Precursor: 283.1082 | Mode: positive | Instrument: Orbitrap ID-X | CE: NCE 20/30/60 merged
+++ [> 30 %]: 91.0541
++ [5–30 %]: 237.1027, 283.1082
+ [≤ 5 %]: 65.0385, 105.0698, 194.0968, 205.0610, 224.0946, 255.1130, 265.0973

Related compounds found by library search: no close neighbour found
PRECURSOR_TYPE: [M+H]+
Theoretical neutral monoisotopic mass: 282.1004
Formulas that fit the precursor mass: C8H16ClFN6O2 (+0.7 ppm), C16H14N2O3 (+1.7 ppm), C13H18ClF3O (+3.9 ppm), C15H19ClO3 (-4.8 ppm); 17 CHNOPSFCl formulas within 5 ppm
Which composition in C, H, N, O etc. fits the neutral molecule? C16H14N2O3
Product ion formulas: 265.0973 C16H13N2O2+; 255.1130 C15H15N2O2+; 237.1027 C15H13N2O+; 91.0541 C7H7+
Molecular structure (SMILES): O=C(O)COc1nn(Cc2ccccc2)c2ccccc12
What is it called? bendazac
